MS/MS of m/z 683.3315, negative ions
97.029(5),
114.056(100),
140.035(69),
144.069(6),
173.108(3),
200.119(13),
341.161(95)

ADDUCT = [2M-H]-
NEUTRAL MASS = 342.1692
FORMULA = C18H22N4O3
PRECURSOR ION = C36H43N8O6-
GROUPS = carboxylic acid; urea; benzene ring; pyrazole
SMILES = CCc1c(NC(=O)NC2CC(C(=O)O)C2)cnn1-c1ccccc1C
INSTRUMENT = Bruker timsTOF Pro 2
COLLISION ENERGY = 60 eV
CCS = 262.7
